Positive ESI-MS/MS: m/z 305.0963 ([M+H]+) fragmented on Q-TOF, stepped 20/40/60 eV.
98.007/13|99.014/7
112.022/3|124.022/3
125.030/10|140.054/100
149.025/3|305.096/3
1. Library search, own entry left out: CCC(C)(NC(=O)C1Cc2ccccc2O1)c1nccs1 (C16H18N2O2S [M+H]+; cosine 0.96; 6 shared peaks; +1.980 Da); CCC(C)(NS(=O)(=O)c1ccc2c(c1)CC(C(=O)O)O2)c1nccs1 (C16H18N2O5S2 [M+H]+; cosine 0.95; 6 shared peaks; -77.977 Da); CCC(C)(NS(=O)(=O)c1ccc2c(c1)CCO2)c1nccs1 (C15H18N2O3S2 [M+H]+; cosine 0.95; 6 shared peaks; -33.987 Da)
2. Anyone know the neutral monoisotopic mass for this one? 304.0882
3. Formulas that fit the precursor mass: C10H11F3N6O2 (-1.8 ppm), C15H16N2O3S (+2.8 ppm), C9H16ClF3N4O2 (-7.8 ppm); 59 CHNOPSFCl formulas within 10 ppm
4. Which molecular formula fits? C15H16N2O3S
5. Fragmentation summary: 140.054 C7H10NS+, 125.030 C6H7NS+, 124.022 C6H6NS+
6. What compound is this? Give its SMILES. CCC(C)(NC(=O)c1ccc(C(=O)O)cc1)c1nccs1
